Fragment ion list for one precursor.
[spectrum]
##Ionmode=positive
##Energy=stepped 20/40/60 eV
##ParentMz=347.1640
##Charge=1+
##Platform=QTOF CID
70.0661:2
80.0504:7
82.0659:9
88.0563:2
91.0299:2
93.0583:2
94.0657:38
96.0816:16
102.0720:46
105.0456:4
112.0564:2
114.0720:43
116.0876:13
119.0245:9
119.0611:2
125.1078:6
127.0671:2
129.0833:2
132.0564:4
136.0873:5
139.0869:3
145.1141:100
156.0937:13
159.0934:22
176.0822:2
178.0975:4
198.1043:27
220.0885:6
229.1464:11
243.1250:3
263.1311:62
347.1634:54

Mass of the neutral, [M+H]+ basis: 347.1640 - 1.0073 = 346.1567 Da
For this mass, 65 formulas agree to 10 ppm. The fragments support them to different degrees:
C13H20F2N6O3 +0.7 ppm, 82%
C14H24FN4O3P -0.8 ppm, 81%
C16H19FN6O2 +4.0 ppm, 98%
C16H27FN2OS2 +5.3 ppm, 82%
C13H23FN6O2S -5.8 ppm, 82%
On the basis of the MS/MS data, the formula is C16H19FN6O2 (+4.0 ppm; 10 rings and double bonds).
Sub-formulas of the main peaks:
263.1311 C13H16FN4O+, loss of C3H4N2O
198.1043 C9H13FN3O+, loss of C7H7N3O
159.0934 C7H12FN2O+, loss of C9H8N4O
145.1141 C7H14FN2+, loss of C9H6N4O2
114.0720 C6H9FN+, loss of C10H11N5O2
102.0720 C5H9FN+, loss of C11H11N5O2
96.0816 C6H10N+, loss of C10H10FN5O2
Fragment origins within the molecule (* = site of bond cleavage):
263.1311 *CN1CC(F)CC1CN(C)C(=O)c1cc(C#N)c[nH]1
198.1043 *CC1CC(F)CN1Cc1noc(C)n1
159.0934 *C(=O)N(C)CC1CC(F)CN1*
145.1141 *CN1CC(F)CC1CN(*)C
Confirmed: Cc1nc(CN2CC(F)CC2CN(C)C(=O)c2cc(C#N)c[nH]2)no1 (C16H19FN6O2).
Stereo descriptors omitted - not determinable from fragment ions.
